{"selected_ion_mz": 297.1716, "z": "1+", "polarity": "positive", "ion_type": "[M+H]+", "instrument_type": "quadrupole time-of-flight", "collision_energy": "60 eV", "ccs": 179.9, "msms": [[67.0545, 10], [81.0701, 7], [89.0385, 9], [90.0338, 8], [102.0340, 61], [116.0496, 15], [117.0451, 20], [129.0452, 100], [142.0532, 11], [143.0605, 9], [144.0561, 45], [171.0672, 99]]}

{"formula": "C17H20N4O", "rdbe": "10", "smiles": "CC1CCC(O)(Cn2ncnc2-c2cccc(C#N)c2)CC1"}
